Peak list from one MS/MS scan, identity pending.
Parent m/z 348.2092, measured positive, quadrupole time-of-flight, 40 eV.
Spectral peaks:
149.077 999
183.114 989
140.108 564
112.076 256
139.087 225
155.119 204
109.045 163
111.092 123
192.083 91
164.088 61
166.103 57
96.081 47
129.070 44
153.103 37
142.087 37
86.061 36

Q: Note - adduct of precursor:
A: [M+H]+
Q: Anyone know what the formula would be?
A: C19H26FN3O2
Q: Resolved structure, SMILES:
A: c1(F)cccc(C2CCCN2C(=O)NCC2(N3CCOCC3)CC2)c1
Q: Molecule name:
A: 2-(3-fluorophenyl)-N-{[1-(morpholin-4-yl)cyclopropyl]methyl}pyrrolidine-1-carboxamide
